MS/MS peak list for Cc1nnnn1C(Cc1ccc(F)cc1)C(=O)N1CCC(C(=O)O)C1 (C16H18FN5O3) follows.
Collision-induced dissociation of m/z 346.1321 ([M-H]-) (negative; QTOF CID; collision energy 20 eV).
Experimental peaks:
Abundant [30-100%]: 83.0363 [C2H3N4-]; 346.1313 [C16H17FN5O3-]
Less abundant [5-30%]: 114.0557 [C5H8NO2-]; 233.1098; 262.0886 [C14H13FNO3-]; 277.0990; 316.1219 [C15H15FN5O2-]
CCS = 183.6
